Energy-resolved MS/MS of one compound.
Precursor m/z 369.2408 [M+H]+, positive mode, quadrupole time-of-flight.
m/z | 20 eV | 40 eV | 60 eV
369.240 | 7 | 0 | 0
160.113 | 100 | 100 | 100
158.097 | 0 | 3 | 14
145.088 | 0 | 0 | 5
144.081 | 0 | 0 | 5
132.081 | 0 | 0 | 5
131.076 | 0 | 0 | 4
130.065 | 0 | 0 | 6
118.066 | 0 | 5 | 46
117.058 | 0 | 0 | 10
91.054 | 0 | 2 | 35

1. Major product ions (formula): 160.113 C11H14N+, 158.097 C11H12N+, 118.066 C8H8N+, 117.058 C8H7N+, 91.054 C7H7+
2. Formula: C20H28N6O
3. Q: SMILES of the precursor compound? CN(Cc1ccccc1N1CCCC1)C(=O)c1cn(C2CCNCC2)nn1
